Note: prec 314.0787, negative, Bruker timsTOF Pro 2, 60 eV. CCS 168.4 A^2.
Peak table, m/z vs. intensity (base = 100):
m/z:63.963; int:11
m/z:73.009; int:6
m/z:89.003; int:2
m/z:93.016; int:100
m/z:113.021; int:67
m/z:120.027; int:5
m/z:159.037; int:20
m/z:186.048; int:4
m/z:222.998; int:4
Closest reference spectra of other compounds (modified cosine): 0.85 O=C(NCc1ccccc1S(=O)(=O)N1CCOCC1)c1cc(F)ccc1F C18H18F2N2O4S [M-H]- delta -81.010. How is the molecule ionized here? [M-H]-. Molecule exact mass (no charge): 315.0853. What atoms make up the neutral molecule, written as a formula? C13H15F2N3O2S. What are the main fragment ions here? 113.021 C6H3F2-, 73.009 C6H-, 63.963 O2S-. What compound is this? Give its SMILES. CC(C)c1nn(C)cc1NS(=O)(=O)c1ccc(F)cc1F. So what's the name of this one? 2,4-difluoro-N-[1-methyl-3-(propan-2-yl)-1H-pyrazol-4-yl]benzene-1-sulfonamide.
